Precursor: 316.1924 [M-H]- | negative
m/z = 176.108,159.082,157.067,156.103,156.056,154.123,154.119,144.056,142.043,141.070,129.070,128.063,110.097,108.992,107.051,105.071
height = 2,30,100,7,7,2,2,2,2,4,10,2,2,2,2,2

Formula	C19H27NO3
Smiles	Cc1ccc(CCC(=O)N2CCCC(CC(=O)O)CC2)c(C)c1
Instrument	Bruker timsTOF Pro 2
Collision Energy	60 eV
Ccs	182.6
